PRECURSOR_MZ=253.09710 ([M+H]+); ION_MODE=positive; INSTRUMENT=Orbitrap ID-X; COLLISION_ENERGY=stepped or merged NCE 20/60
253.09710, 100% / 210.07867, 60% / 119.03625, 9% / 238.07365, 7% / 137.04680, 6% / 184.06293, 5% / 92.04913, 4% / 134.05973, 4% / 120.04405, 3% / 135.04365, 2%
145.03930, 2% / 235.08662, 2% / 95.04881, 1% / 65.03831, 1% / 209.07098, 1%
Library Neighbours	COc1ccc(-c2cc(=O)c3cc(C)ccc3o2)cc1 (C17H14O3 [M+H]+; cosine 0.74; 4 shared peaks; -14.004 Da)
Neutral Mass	252.0899
Candidate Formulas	C15H12N2O2 (-0.2 ppm), C12H16ClF3 (+2.2 ppm), C12H13FN2O3 (-4.7 ppm), C10H12F4N2O (+4.9 ppm); 12 CHNOPSFCl formulas within 5 ppm
Formula	C15H12N2O2
Precursor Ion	C15H13N2O2+
Neutral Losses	CH3 (a methyl radical) to 238.07365
Smiles	COc1cccc(-c2nc(=O)c3ccccc3[nH]2)c1
